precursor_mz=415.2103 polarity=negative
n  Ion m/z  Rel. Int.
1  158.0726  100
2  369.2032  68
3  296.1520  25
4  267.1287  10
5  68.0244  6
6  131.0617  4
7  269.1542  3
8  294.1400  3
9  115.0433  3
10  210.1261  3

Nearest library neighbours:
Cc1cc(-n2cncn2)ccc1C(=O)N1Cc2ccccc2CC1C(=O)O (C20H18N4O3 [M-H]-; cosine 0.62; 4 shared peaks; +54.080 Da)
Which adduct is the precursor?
[M+HCOO]-
Possible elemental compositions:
C19H26N6O2 (+1.0 ppm), C18H30F4O3 (-2.7 ppm), C14H27ClN10 (+3.3 ppm), C20H35O2PS (+6.9 ppm); 52 CHNOPSFCl formulas within 10 ppm
State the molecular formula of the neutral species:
C19H26N6O2
Assign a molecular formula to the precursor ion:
C20H27N6O4-
SMILES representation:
Cc1cc(C(=O)NC2CCN(CC(=O)N(C)C)CC2)ccc1-n1cncn1
Instrument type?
Bruker timsTOF Pro 2
Which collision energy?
40 eV
CCS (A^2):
210.3
